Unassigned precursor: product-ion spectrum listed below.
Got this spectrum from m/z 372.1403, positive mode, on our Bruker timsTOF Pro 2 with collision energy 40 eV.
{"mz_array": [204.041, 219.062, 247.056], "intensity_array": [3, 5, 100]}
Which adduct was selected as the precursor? [M+H-CH3OH]+
Give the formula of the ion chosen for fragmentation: C21H20F2NO3+
Give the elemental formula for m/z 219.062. C13H9F2O+
The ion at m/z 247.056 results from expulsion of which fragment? C7H11NO
What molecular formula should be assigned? C22H23F2NO4
Sum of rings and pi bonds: 11
SMILES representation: COC(=O)C(C)CN(C(=O)c1ccc(-c2ccc(OC)cc2F)cc1F)C1CC1
Molecule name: methyl 3-(N-cyclopropyl-1-{2',3-difluoro-4'-methoxy-[1,1'-biphenyl]-4-yl}formamido)-2-methylpropanoate
